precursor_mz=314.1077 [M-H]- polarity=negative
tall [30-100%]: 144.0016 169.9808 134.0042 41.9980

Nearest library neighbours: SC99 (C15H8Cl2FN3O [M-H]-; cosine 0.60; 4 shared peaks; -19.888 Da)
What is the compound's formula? C14H19ClFN3O2
Marker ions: 41.9980 = cyanate
Moieties: alcohol; tertiary amine; urea; benzene ring; piperazine; aryl fluoride; aryl chloride
2D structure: CC(O)CN1CCN(C(=O)Nc2cc(F)cc(Cl)c2)CC1
Which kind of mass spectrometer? Orbitrap ID-X
Collision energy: 60% (normalized)
